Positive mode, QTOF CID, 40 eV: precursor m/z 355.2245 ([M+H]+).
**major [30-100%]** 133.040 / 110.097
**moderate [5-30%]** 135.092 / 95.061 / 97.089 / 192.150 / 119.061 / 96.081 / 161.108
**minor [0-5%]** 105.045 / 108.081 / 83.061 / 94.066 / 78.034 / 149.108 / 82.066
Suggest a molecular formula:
C19H26N6O
Structure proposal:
CN(CC1CCCN(C)C1c1ccnn1C)C(=O)c1cc(C#N)cn1C
